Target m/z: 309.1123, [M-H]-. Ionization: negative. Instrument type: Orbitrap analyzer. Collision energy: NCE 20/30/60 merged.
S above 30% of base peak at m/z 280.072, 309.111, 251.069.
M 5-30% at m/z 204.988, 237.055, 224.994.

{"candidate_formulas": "C13H19N4O3P (+0.3 ppm), C12H20F6S (+1.9 ppm), C19H18O4 (-3.0 ppm), C13H23ClO6 (+4.1 ppm), C17H17F3O2 (+4.9 ppm); 24 CHNOPSFCl formulas within 5 ppm", "formula": "C19H18O4", "precursor_ion": "C19H17O4-", "fragments": "280.072 C17H12O4-; 251.069 C16H11O3-; 237.055 C15H9O3-", "rdbe": "11", "name": "8-ethoxy-6-(4-hydroxyphenyl)-1,3-dimethyl-4H-cyclohepta[c]furan-4-one", "smiles": "CCOc1cc(-c2ccc(O)cc2)cc(=O)c2c(C)oc(C)c12"}
